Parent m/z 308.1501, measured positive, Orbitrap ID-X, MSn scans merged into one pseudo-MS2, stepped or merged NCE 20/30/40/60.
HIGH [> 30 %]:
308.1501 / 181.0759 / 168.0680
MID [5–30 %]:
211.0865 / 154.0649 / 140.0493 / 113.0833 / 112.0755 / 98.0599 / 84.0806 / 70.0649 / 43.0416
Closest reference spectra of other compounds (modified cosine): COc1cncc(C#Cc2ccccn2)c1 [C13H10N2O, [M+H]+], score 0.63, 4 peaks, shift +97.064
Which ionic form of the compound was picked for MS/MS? [M+H]+
Calculate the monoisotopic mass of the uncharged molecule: 307.1433
Which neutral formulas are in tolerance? C17H17N5O (-1.6 ppm), C12H17F4N5 (+2.7 ppm), C16H21NO5 (+2.8 ppm); 11 CHNOPSFCl formulas within 5 ppm
Identify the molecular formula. C17H17N5O
Key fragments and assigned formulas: 113.0833 C6H11NO+, 112.0755 C6H10NO+, 84.0806 C5H10N+, 70.0649 C4H8N+, 43.0416 C2H5N+
IHD? 12
What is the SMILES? O=C(Cn1cc(-c2cnc3ccccc3c2)nn1)N1CCCC1
